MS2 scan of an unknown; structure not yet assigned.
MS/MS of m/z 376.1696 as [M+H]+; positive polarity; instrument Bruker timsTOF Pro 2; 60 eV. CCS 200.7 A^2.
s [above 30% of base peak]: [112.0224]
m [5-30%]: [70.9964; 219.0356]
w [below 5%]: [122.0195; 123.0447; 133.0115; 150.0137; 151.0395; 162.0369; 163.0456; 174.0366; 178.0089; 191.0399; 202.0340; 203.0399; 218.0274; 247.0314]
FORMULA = C19H25N3O3S
SMILES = CNCC1CCN(C(=O)c2ccc(OCc3csc(C)n3)c(OC)c2)C1
